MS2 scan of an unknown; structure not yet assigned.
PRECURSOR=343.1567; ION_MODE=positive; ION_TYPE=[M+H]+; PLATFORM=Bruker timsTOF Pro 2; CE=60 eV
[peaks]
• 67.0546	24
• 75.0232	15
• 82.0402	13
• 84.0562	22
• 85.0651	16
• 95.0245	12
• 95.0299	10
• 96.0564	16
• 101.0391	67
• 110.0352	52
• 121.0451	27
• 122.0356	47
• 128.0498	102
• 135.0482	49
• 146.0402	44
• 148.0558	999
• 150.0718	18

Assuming [M+H]+, what neutral mass results? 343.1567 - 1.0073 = 342.1494 Da.
Taking C18H19FN4O2 from the 53 candidates at 10 ppm (+0.6 ppm error, RDBE 11).
Subformula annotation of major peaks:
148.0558 C9H7FN+, loss of C9H13N3O2
146.0402 C9H5FN+, loss of C9H15N3O2
135.0482 C8H6FN+, loss of C10H14N3O2
128.0498 C9H6N+, loss of C9H14FN3O2
110.0352 C4H4N3O+, loss of C14H16FNO
101.0391 C8H5+, loss of C10H15FN4O2
These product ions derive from O=C(Cc1c[nH]c2cc(F)ccc12)Nc1cnn(CC2CCCO2)c1, molecular formula C18H19FN4O2.
